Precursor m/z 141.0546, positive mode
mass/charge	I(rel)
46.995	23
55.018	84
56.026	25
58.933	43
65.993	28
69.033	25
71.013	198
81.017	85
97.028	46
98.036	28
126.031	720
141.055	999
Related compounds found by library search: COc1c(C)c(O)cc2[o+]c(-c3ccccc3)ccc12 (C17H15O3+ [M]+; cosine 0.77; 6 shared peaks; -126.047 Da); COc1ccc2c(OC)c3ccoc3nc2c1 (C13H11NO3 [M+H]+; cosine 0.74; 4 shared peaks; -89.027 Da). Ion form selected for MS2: [M+H]+. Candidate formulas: C7H8O3 (-0.1 ppm), C5H10F2S (+1.4 ppm). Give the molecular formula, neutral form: C7H8O3. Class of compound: Organoheterocyclic compounds > Pyrans > Pyranones and derivatives. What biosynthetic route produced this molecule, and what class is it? Polyketides / Cyclic polyketides / 4-pyrone derivatives. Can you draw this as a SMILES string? CCc1occc(=O)c1O. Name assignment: Ethyl maltol. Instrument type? Orbitrap ID-X. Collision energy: merged NCE 20/45/60.
